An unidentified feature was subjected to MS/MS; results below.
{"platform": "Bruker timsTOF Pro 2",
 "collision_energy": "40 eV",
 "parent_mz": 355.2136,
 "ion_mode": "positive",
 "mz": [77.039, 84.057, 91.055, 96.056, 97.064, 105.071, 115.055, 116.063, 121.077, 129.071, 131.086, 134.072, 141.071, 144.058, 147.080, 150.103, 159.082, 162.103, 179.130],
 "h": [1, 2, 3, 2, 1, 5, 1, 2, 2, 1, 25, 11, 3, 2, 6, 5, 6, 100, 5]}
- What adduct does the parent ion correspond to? [M+H]+
- Monoisotopic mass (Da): 354.2056
- Fragment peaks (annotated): 179.130 C9H15N4+; 162.103 C9H12N3+; 159.082 C11H11O+; 150.103 C8H12N3+; 147.080 C10H11O+; 134.072 C7H8N3+; 131.086 C10H11+; 105.071 C8H9+
- Fragment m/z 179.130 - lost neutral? C11H12O2
- Empirical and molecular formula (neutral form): C20H26N4O2
- Unsaturation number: 10
- Identify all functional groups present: amide, alcohol, benzene ring
- Structure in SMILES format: c1cc(C=CCC(=O)NCC2CC(c3nnc(C)[nH]3)CC2O)ccc1C
- Identity: N-{[(1R,2R,4S)-2-hydroxy-4-(5-methyl-4H-1,2,4-triazol-3-yl)cyclopentyl]methyl}-4-(4-methylphenyl)but-3-enamide
